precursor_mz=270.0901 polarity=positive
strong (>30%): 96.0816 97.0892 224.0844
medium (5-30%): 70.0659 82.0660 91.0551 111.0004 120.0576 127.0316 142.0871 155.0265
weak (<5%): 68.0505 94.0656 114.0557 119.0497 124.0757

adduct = [M+H]+
formula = C13H16ClNO3
fragments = 224.0844 C12H15ClNO+; 155.0265 C8H8ClO+; 142.0871 C7H12NO2+; 97.0892 C6H11N+; 96.0816 C6H10N+; 91.0551 C7H7+; 82.0660 C5H8N+; 70.0659 C4H8N+
neutral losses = CH2O2 (formic acid (or H2O + CO)) to 224.0844
smiles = O=C(O)C1CCCN1CCOc1ccc(Cl)cc1
instrument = Bruker timsTOF Pro 2
collision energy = 40 eV
